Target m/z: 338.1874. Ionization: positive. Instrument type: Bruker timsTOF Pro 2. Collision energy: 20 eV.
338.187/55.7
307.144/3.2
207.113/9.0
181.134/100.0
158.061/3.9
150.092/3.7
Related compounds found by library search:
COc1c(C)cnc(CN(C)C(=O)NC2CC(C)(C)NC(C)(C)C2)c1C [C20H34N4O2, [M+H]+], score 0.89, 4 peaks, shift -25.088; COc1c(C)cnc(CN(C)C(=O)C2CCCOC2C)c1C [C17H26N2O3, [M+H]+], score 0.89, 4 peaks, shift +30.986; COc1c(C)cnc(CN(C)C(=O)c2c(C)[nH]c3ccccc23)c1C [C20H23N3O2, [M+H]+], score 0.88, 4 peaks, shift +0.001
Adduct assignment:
[M+H]+
MONOISOTOPIC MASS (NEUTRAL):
337.1790
Formula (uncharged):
C20H23N3O2
Identify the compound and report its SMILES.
COc1c(C)cnc(CN(C)C(=O)c2cc3ccc(C)cc3[nH]2)c1C
